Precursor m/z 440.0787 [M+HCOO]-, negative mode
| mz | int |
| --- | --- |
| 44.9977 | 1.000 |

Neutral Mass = 395.0803
Formula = C18H19Cl2N3O3
Smiles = CCc1nnc(C2CC(O)CN2C(=O)C2CC2c2ccc(Cl)cc2Cl)o1
Name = (3R,5R)-1-[2-(2,4-dichlorophenyl)cyclopropanecarbonyl]-5-(5-ethyl-1,3,4-oxadiazol-2-yl)pyrrolidin-3-ol
Instrument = Orbitrap ID-X
Collision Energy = stepped or merged NCE 15/20/60
